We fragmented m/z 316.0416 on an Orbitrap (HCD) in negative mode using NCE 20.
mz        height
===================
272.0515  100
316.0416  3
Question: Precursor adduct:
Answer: [M-H]-
Question: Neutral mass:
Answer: 317.0489
Question: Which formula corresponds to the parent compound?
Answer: C13H16ClNO4S
Question: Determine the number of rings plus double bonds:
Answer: 6
Question: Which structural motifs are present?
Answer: carboxylic acid; sulfonamide; benzene ring; piperidine; aryl chloride
Question: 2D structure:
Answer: O=C(O)CC1CCCCN1S(=O)(=O)c1ccc(Cl)cc1
